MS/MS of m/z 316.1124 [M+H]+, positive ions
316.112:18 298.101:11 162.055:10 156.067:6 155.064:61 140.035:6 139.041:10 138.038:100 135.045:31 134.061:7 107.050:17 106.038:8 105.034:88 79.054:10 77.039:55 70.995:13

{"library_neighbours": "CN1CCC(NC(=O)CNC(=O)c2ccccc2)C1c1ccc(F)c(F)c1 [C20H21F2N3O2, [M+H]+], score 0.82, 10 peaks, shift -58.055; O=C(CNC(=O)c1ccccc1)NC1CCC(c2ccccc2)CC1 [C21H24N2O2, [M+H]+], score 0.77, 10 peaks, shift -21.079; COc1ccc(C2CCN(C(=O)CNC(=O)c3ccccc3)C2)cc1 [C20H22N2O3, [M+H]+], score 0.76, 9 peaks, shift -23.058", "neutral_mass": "315.1041", "candidate_formulas": "C16H17N3O2S (+3.1 ppm), C10H19F2N3O4S (-4.2 ppm), C8H21N5O4S2 (+5.2 ppm); 48 CHNOPSFCl formulas within 10 ppm", "formula": "C16H17N3O2S", "smiles": "O=C(CNC(=O)c1ccccc1)NCc1csc(C2CC2)n1", "instrument": "Bruker timsTOF Pro 2", "collision_energy": "20/40/60 eV combined", "ccs": "171.1"}
